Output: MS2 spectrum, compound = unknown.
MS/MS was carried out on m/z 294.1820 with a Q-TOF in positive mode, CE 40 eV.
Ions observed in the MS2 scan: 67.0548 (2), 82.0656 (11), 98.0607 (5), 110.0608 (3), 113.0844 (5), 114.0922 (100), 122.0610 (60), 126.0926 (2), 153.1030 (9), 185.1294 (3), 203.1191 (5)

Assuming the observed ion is [M+H]+, M is 294.1820 - 1.0073 = 293.1747 Da.
Tolerance 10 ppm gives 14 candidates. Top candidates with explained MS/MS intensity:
C15H23N3O3 +2.7 ppm, 100%
C9H24N7O2P +6.2 ppm, 71%
C8H20FN9O2 +7.9 ppm, 71%
Result: C15H23N3O3 explains the most MS/MS signal at +2.7 ppm, RDBE 6.
Fragments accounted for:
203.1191 C12H15N2O+, loss of C3H9NO2
185.1294 C9H17N2O2+, loss of C6H7NO
153.1030 C8H13N2O+, loss of C7H11NO2
122.0610 C7H8NO+, loss of C8H16N2O2
114.0922 C6H12NO+, loss of C9H12N2O2
113.0844 C6H11NO+, loss of C9H13N2O2
98.0607 C5H8NO+, loss of C10H16N2O2
82.0656 C5H8N+, loss of C10H16N2O3
Record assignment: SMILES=CNC(=O)C1(COC)CCCN1Cc1ncc(C2CC2)o1; formula=C15H23N3O3
